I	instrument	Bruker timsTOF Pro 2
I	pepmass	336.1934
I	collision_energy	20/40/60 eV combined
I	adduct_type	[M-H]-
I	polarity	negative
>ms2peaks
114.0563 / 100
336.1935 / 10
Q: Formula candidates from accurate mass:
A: C17H27N3O4 (+1.5 ppm), C20H26F3N (-3.1 ppm), C15H32NO5P (-3.4 ppm), C12H28ClN7O2 (+4.1 ppm); 24 CHNOPSFCl formulas within 10 ppm
Q: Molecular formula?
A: C17H27N3O4
Q: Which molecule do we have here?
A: 1-[(1-cyclohexanecarbonylpyrrolidin-3-yl)carbamoyl]pyrrolidine-3-carboxylic acid
Q: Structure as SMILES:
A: O=C(O)C1CCN(C(=O)NC2CCN(C(=O)C3CCCCC3)C2)C1
